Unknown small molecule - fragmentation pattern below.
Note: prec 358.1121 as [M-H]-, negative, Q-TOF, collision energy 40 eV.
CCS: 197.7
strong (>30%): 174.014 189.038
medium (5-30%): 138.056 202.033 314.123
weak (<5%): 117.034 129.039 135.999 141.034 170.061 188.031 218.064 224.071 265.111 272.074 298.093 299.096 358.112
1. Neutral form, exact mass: 359.1191
2. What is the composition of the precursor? C19H20NO4S-
3. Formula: C19H21NO4S
4. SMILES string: COc1ccc(-c2ccc(CNC(=O)C3CCC(C(=O)O)C3)s2)cc1
